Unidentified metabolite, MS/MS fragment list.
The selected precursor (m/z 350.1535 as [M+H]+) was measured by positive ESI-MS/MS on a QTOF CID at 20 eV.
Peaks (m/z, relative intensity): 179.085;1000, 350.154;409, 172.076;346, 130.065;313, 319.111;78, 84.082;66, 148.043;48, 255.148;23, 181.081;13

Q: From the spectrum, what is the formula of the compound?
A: C17H23N3O3S
Q: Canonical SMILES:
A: CNS(=O)(=O)C1CCCN(C(=O)CCc2ccc3[nH]ccc3c2)C1
